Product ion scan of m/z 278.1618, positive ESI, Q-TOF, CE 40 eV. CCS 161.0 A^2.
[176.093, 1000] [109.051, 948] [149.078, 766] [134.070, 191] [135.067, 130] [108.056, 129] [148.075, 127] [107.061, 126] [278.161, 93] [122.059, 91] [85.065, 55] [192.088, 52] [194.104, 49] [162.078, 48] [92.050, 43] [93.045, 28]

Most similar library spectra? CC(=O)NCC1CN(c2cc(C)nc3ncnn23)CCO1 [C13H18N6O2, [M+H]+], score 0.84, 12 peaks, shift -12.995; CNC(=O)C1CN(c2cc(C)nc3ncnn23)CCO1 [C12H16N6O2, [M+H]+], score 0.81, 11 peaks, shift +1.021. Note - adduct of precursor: [M+H]+. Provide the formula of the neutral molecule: C13H19N5O2. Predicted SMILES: n1cnc2nc(C)cc(N3CCOCC3CCOC)n12. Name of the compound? 3-(2-methoxyethyl)-4-{5-methyl-[1,2,4]triazolo[1,5-a]pyrimidin-7-yl}morpholine.
